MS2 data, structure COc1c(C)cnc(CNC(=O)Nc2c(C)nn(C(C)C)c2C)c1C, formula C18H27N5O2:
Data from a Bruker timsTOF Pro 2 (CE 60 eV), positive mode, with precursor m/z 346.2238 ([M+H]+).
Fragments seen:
77.040:36
91.055:22 = C7H7+
93.071:51
94.042:5
95.061:5 = C5H7N2+
103.055:3 = C8H7+
110.072:5 = C5H8N3+
118.066:3 = C8H8N+
120.081:100 = C8H10N+
135.068:4 = C6H7N4+
138.067:21 = C6H8N3O+
150.092:51 = C9H12NO+
Collision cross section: 191.6
